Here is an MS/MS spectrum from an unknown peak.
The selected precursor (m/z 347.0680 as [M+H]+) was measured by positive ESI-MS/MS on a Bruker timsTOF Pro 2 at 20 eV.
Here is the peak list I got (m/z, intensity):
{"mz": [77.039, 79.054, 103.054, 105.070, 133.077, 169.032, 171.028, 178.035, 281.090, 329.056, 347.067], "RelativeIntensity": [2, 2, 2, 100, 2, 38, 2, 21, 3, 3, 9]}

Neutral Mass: 346.0599
Precursor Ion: C14H14F3N2O3S+
Fragments: 169.032 C8H9O2S+; 105.070 C8H9+
Formula: C14H13F3N2O3S
Rdbe: 8
Groups: aniline nitrogen; sulfonamide; benzene ring; pyridine; trifluoromethyl
Name: 2,5-dimethyl-N-[2-oxo-5-(trifluoromethyl)-1,2-dihydropyridin-3-yl]benzene-1-sulfonamide
Smiles: Cc1ccc(C)c(S(=O)(=O)Nc2cc(C(F)(F)F)c[nH]c2=O)c1
